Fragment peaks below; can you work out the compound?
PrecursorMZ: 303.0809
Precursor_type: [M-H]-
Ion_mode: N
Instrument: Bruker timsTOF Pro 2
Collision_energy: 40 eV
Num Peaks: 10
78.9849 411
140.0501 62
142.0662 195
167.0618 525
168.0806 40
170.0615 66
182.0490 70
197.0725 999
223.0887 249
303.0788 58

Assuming [M-H]-, subtracting the adduct gives 303.0809 + 1.0073 = 304.0882 Da for the neutral.
Q: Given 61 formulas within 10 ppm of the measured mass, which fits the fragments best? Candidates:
C15H16N2O3S 0.0 ppm, 100%
C9H17N6O2PS +3.4 ppm, 100%
C8H13FN8O2S +5.1 ppm, 100%
Result: C15H16N2O3S (0.0 ppm, RDBE 9). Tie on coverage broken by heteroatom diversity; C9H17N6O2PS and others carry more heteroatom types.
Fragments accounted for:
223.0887 C14H11N2O-, loss of CH4O2S
197.0725 C12H9N2O-, loss of C3H6O2S
182.0490 C11H6N2O-, loss of C4H9O2S
170.0615 C11H8NO-, loss of C4H7NO2S
167.0618 C11H7N2-, loss of C4H8O3S
142.0662 C10H8N-, loss of C5H7NO3S
78.9849 CH3O2S-, loss of C14H12N2O
We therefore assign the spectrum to c1ccccc1-c1c[nH]cc1C(=O)N1CC(S(C)(=O)=O)C1, a compound of formula C15H16N2O3S.
